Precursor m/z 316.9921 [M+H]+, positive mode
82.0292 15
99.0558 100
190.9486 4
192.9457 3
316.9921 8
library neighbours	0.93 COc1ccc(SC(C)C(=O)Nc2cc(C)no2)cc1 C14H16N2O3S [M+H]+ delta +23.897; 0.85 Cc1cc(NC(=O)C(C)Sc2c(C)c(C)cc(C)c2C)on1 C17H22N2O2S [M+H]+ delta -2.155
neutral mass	315.9840
candidate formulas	C12H10Cl2N2O2S (+2.6 ppm), C13H7F3O2S2 (+2.7 ppm), C10H12Cl2FO4P (+4.4 ppm), C8H8ClF3N4S2 (+5.5 ppm), C12H9FO5S2 (-8.6 ppm); 89 CHNOPSFCl formulas within 10 ppm
formula	C12H10Cl2N2O2S
smiles	Cc1cc(NC(=O)CSc2c(Cl)cccc2Cl)on1
instrument	Bruker timsTOF Pro 2
collision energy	stepped 20/40/60 eV
ccs	166.2
